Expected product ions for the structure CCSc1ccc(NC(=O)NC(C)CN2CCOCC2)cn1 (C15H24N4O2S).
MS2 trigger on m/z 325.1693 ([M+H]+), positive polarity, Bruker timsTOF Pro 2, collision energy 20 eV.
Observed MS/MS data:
m/z (Th),relative abundance
128.108,0.31
145.134,0.95
171.114,0.08
181.044,1.00
238.102,0.83
325.170,0.93
